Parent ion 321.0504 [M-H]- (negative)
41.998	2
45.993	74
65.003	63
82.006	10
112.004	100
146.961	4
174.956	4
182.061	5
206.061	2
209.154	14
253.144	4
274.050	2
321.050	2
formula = C17H10N2O5
fragments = 182.061 C12H8NO-; 112.004 C4H2NO3-; 82.006 C4H2O2-; 65.003 C4HO-; 45.993 NO2-
smiles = O=C(Nc1ccc2c(c1)oc1ccccc12)c1ccc([N+](=O)[O-])o1
instrument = Orbitrap ID-X
collision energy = NCE 30%
